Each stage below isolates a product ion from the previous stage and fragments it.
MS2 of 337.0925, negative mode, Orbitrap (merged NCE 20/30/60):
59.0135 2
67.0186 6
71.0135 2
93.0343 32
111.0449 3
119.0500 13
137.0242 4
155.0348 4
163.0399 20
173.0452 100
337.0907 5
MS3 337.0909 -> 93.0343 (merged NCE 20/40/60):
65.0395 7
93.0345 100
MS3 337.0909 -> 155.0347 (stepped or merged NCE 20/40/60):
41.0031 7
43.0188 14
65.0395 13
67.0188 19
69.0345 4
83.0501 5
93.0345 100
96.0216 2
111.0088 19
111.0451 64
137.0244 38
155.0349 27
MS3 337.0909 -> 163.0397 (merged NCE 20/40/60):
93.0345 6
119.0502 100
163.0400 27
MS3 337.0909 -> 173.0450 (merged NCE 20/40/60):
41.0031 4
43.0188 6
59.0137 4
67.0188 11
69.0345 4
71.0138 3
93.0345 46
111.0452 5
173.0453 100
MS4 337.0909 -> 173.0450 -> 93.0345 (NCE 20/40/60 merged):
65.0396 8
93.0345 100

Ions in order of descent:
C16H17O8- -(C10H12O7)-> C6H5O-
C16H17O8- -(C9H10O4)-> C7H7O4-
C16H17O8- -(C7H10O5)-> C9H7O3-
C16H17O8- -(C9H8O3)-> C7H9O5- -(CH4O4)-> C6H5O-
Which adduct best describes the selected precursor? [M-H]-. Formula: C16H18O8. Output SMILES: O=C(C=Cc1ccc(O)cc1)OC1C(O)CC(O)(C(=O)O)CC1O. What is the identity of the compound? 4-p-Coumaroylquinic acid. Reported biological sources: Malus pumila, Malus domestica, Vaccinium corymbosum.
